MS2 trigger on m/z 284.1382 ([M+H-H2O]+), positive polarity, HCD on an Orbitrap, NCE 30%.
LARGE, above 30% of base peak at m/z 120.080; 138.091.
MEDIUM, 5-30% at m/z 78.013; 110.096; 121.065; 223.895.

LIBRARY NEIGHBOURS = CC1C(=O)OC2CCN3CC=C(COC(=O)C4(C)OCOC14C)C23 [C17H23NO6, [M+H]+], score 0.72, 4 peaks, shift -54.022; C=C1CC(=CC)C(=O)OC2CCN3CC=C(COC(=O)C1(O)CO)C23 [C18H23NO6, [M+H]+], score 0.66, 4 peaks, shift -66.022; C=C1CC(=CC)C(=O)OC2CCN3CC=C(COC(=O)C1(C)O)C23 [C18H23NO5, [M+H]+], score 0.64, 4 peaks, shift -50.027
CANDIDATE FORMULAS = C11H20ClN7O (-1.0 ppm), C12H23F3NO2P (-1.2 ppm), C9H16FN9O2 (+1.3 ppm), C16H22ClF2N (+2.0 ppm), C16H19N3O3 (-3.8 ppm); 15 CHNOPSFCl formulas within 5 ppm
FORMULA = C16H19N3O3
FRAGMENTS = 138.091 C8H12NO+; 121.065 C8H9O+; 120.080 C8H10N+; 110.096 C7H12N+
CLASS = Organoheterocyclic compounds > Diazanaphthalenes
NAME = Febrifugine
SMILES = O=C(CC1NCCCC1O)Cn1cnc2ccccc2c1=O
MAIN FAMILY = Hydrangeaceae
